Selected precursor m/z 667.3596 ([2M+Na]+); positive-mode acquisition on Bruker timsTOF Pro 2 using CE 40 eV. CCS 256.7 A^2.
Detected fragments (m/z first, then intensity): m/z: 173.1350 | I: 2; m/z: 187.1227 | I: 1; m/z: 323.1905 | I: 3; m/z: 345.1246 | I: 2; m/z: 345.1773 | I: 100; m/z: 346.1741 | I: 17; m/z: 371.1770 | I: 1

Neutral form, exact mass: 322.1857
Chemical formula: C18H24F2N2O
Any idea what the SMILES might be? C1CC(NC(C)c2cc(F)cc(F)c2)CN1C(=O)C1CCCC1
